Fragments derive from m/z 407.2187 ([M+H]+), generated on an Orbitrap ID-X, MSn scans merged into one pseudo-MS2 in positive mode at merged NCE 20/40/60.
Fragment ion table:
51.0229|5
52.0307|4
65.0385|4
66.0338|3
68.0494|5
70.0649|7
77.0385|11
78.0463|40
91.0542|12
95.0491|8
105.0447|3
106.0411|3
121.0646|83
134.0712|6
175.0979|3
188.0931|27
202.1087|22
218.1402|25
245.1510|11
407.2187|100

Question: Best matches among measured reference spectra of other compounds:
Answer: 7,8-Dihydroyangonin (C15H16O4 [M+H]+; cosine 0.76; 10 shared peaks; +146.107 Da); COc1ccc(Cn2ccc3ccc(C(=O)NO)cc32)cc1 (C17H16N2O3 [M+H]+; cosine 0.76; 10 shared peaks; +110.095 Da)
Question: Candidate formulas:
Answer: C22H26N6O2 (-0.7 ppm), C17H27ClN10 (+1.4 ppm), C20H36FO3PS (+1.8 ppm), C22H28F6 (+4.7 ppm); 49 CHNOPSFCl formulas within 5 ppm
Question: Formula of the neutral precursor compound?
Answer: C22H26N6O2
Question: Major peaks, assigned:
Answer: 245.1510 C12H17N6+, 218.1402 C11H16N5+, 202.1087 C10H12N5+, 188.0931 C9H10N5+, 121.0646 C8H9O+, 91.0542 C7H7+, 78.0463 C6H6+, 77.0385 C6H5+
Question: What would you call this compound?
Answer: 1-(4-{3-CYCLOPROPYL-[1,2,4]TRIAZOLO[4,3-B]PYRIDAZIN-7-YL}PIPERAZIN-1-YL)-3-(4-METHOXYPHENYL)PROPAN-1-ONE
Question: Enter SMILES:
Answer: COc1ccc(CCC(=O)N2CCN(c3cnn4c(C5CC5)nnc4c3)CC2)cc1
